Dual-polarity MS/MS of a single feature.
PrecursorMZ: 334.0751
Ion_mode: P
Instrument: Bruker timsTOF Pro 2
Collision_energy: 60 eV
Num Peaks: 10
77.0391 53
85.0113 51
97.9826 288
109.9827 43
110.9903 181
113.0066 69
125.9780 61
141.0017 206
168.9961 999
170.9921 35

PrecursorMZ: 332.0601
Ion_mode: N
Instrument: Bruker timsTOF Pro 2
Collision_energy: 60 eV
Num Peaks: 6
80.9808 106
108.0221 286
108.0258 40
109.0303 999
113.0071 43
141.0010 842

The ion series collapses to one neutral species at 333.0678 from 334.0751 as [M+H]+, 333.0674 from 332.0601 as [M-H]-.
1. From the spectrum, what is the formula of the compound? C16H15NO5S
2. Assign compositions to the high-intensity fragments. from the [M-H]- precursor, 141.0010 C6H5O2S-, 113.0071 C5H5OS-, 109.0303 C6H5O2-, 108.0221 C6H4O2-, 80.9808 C4HS-
3. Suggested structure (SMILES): COC(=O)c1ccc(C(=O)NCC2COc3ccccc3O2)s1
